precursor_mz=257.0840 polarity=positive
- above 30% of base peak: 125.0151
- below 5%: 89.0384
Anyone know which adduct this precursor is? [M+H]+. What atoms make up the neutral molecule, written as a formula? C15H13ClN2. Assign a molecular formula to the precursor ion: C15H14ClN2+. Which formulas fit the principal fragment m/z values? 125.0151 C7H6Cl+, 89.0384 C7H5+. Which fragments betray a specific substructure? 125.0151 = chlorobenzyl. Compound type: Organoheterocyclic compounds > Benzimidazoles. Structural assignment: Cc1nc2ccccc2n1Cc1ccc(Cl)cc1. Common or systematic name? Chlormidazole. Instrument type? Orbitrap ID-X. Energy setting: NCE 60%.
